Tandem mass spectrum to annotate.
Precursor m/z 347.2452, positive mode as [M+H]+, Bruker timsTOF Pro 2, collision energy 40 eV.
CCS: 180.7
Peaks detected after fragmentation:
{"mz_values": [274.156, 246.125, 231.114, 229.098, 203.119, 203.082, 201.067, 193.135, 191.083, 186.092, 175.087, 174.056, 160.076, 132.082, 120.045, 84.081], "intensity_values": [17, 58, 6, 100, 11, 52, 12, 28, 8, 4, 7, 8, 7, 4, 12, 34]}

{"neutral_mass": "346.2369", "precursor_ion": "C19H31N4O2+", "fragments": "274.156 C15H20N3O2+, 246.125 C13H16N3O2+, 229.098 C13H13N2O2+, 203.119 C12H15N2O+, 193.135 C11H17N2O+, 175.087 C10H11N2O+, 120.045 C7H6NO+, 84.081 C5H10N+", "neutral_losses": "C4H11N (diethylamine) to 274.156", "diagnostic_ions": "84.081 = tetrahydropyridinium (piperidine type)", "formula": "C19H30N4O2", "rdbe": "7", "groups": "amide, aniline nitrogen, urea, benzene ring, piperidine", "smiles": "C1CC(Nc2cccc(C(=O)N(CC)CC)c2)CCN1C(=O)NCC"}
